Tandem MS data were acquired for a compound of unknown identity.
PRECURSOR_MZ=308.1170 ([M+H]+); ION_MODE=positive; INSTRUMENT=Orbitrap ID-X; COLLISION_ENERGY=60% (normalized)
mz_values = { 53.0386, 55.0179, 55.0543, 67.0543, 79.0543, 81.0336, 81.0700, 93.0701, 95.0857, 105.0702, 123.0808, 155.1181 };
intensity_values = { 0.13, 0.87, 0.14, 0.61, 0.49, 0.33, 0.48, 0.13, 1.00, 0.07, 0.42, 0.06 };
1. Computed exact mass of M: 307.1088
2. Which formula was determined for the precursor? C15H19ClN3O2+
3. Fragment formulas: 123.0808 C8H11O+; 95.0857 C7H11+; 81.0700 C6H9+; 79.0543 C6H7+; 67.0543 C5H7+
4. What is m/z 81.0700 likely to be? C6H9+
5. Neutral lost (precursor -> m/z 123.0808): C7H8ClN3O
6. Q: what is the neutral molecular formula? C15H18ClN3O2
7. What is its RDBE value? 8
8. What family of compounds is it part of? Benzenoids > Benzene and substituted derivatives > N-phenylureas
9. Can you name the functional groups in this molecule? amide; urea; benzene ring; aryl chloride
10. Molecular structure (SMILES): C12CCCCC1C2C(=O)NNC(=O)Nc1ccc(Cl)cc1
